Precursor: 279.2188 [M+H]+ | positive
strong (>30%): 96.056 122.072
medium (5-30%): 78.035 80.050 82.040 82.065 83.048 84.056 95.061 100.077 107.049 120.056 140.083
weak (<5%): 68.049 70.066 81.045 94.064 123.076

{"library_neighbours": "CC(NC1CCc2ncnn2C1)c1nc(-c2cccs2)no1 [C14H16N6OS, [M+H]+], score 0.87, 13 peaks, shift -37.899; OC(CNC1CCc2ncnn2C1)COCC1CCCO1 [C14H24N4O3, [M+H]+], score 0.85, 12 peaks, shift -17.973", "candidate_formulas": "C13H31N2O2P (-2.8 ppm), C15H26N4O (+3.1 ppm), C14H30O5 (+7.9 ppm), C8H23FN10 (+8.6 ppm), C12H30N4OS (-9.0 ppm); 7 CHNOPSFCl formulas within 10 ppm", "formula": "C15H26N4O", "fragments": "122.072 C6H8N3+; 120.056 C6H6N3+; 100.077 C5H10NO+; 96.056 C4H6N3+; 78.035 C5H4N+", "rdbe": "5", "smiles": "CC1CCCCC1OCCNC1CCc2ncnn2C1", "instrument": "Bruker timsTOF Pro 2", "collision_energy": "60 eV", "ccs": "172.6"}
